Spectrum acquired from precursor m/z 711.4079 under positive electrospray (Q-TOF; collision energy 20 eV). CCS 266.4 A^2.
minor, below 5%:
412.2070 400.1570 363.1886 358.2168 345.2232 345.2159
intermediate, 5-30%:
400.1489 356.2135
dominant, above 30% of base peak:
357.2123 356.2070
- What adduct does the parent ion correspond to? [2M+H]+
- Formula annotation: C19H25N5O2
- Main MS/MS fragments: 356.2070 C19H26N5O2+
